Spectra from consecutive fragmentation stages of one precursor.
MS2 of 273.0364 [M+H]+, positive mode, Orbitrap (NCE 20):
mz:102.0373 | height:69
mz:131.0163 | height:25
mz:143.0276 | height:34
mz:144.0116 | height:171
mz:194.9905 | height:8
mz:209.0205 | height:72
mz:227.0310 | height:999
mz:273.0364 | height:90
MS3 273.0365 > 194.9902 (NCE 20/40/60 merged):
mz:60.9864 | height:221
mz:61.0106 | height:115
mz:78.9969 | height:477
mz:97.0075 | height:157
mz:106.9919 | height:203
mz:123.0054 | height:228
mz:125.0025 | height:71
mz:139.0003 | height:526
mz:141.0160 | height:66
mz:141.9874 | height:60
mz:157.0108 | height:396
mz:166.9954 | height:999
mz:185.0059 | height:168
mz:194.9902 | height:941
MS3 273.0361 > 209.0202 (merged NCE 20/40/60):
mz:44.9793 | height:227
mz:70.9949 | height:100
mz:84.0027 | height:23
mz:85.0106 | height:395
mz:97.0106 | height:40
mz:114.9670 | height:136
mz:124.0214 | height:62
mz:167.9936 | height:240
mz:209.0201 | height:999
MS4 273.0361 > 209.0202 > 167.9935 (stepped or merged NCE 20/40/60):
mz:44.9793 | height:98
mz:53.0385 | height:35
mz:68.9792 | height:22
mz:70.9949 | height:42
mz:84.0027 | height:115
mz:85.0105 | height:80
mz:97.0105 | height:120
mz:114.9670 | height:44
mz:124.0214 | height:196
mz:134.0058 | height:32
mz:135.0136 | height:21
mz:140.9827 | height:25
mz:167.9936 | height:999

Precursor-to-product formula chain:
C10H13N2O3S2+ -(CH4O3)-> C9H9N2S2+ -(C2H3N)-> C7H6NS2+
Formula: C10H12N2O3S2
Smiles: Cc1nc(C(=O)NC2(C(=O)O)CCSC2)cs1
